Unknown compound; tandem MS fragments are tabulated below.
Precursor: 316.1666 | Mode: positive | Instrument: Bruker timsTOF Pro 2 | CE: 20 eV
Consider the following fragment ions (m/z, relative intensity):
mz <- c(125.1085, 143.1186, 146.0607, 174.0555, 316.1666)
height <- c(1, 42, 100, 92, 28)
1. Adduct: [M+H]+
2. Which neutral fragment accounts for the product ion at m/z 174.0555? C7H14N2O
3. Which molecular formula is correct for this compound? C17H21N3O3
4. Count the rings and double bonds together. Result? 9
5. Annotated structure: c12ccccc1CN(CC(=O)N1CCCC(C(=O)NC)C1)C2=O
6. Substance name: N-methyl-1-[2-(1-oxo-2,3-dihydro-1H-isoindol-2-yl)acetyl]piperidine-3-carboxamide
